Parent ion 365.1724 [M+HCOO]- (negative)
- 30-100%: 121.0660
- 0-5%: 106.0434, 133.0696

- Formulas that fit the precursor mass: C17H24N2O4 (+1.8 ppm), C18H20N6 (-2.3 ppm), C12H22F2N6O2 (-9.5 ppm); 26 CHNOPSFCl formulas within 10 ppm
- Formula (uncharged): C17H24N2O4
- Report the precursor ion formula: C18H25N2O6-
- Canonical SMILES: CCc1ccc(OCC(=O)N2CCCC(O)(CC(N)=O)C2)cc1
- Which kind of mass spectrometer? Bruker timsTOF Pro 2
- Which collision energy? 40 eV
- CCS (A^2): 190.1
